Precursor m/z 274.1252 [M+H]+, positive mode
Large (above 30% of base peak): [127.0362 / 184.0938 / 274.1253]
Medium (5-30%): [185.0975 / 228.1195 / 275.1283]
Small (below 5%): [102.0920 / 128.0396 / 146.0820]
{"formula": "C13H17F2NO3", "fragments": "228.1195 C12H16F2NO+, 184.0938 C10H12F2N+, 127.0362 C7H5F2+", "smiles": "CCN(Cc1c(F)cccc1F)CC(C)(O)C(=O)O", "instrument": "Bruker timsTOF Pro 2", "collision_energy": "20 eV", "ccs": "152.3"}
